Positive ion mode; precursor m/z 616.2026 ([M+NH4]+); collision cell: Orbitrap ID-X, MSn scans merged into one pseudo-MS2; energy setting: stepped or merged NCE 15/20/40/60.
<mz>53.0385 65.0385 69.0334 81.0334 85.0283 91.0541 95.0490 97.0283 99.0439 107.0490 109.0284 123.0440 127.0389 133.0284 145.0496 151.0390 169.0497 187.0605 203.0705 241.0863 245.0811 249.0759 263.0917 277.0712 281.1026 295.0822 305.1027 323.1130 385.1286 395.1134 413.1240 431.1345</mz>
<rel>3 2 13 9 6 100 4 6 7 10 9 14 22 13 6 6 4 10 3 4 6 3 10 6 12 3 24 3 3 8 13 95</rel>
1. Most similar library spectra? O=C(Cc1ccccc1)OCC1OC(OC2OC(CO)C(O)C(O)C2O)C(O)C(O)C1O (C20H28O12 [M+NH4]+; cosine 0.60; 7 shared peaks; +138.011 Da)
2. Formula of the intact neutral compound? C30H30O13
3. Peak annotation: 431.1345 C22H23O9+; 305.1027 C16H17O6+; 127.0389 C6H7O3+; 123.0440 C7H7O2+; 91.0541 C7H7+
4. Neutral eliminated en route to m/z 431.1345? C8H11NO4
5. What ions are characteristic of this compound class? 91.0541 = benzyl/tropylium
6. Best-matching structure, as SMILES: O=C1C=CC(O)(CC(=O)OCC2OC(OC(=O)CC3(O)C=CC(=O)C=C3)C(OC(=O)Cc3ccccc3)C(O)C2O)C=C1
7. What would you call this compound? Jacaglabroside b
